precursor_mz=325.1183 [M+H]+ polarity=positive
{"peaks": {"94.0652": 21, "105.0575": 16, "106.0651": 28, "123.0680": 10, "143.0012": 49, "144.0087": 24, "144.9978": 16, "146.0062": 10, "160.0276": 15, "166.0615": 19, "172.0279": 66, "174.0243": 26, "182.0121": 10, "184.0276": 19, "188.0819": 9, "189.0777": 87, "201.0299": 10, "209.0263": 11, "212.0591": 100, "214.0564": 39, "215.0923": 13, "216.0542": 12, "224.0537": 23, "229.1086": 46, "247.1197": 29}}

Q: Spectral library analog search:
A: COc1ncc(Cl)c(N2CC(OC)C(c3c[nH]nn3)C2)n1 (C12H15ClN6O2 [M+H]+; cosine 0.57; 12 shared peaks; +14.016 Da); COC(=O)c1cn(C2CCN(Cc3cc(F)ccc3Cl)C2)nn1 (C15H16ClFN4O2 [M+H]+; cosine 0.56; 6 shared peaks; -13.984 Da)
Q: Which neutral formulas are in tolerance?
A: C13H17ClN6O2 (+2.7 ppm), C16H13FN6O (-7.6 ppm), C14H12N8O2 (+8.3 ppm); 65 CHNOPSFCl formulas within 10 ppm
Q: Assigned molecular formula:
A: C13H17ClN6O2
Q: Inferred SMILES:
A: COc1ncc(Cl)c(N2CC(OC)C(c3cn(C)nn3)C2)n1
Q: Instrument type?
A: Bruker timsTOF Pro 2
Q: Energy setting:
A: 40 eV
Q: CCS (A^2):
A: 172.1
